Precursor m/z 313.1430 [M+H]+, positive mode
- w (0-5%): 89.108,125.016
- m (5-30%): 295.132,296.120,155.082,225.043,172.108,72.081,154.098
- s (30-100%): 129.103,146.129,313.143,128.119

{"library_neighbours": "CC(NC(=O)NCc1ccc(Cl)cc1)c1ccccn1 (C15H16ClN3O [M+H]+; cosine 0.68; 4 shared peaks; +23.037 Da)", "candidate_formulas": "C14H21ClN4O2 (+1.3 ppm), C14H20F4O3 (+2.8 ppm), C12H26ClN2O3P (-4.0 ppm), C12H25O7P (+6.2 ppm), C15H24N2OS2 (+8.7 ppm); 41 CHNOPSFCl formulas within 10 ppm", "formula": "C14H21ClN4O2", "fragments": "295.132 C14H20ClN4O+, 155.082 C7H11N2O2+, 146.129 C6H16N3O+, 129.103 C6H13N2O+, 128.119 C6H14N3+", "smiles": "CC(C)(N)CNC(=O)CNC(=O)NCc1ccc(Cl)cc1", "instrument": "Bruker timsTOF Pro 2", "collision_energy": "20 eV", "ccs": "164.6"}
